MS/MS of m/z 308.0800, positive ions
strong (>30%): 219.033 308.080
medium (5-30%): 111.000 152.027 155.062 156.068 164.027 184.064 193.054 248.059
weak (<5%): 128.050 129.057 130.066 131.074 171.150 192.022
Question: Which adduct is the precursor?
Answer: [M+H]+
Question: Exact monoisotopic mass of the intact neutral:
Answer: 307.0724
Question: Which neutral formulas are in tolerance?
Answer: C14H14ClN3O3 (+1.2 ppm), C11H18Cl2F3NO (+3.2 ppm), C10H20Cl2FNO4 (-8.5 ppm), C11H13F3N3O2P (+9.7 ppm), C17H10FN3O2 (-9.7 ppm); 61 CHNOPSFCl formulas within 10 ppm
Question: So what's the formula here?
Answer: C14H14ClN3O3
Question: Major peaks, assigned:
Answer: 248.059 C12H11ClN3O+; 219.033 C11H8ClN2O+; 193.054 C10H10ClN2+; 156.068 C10H8N2+; 111.000 C6H4Cl+
Question: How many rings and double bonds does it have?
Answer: 9
Question: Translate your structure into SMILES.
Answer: COC(=O)CNC(=O)c1cnn(-c2ccccc2Cl)c1C
Question: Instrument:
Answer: Bruker timsTOF Pro 2
Question: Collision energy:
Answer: stepped 20/40/60 eV
Question: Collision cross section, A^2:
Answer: 172.0
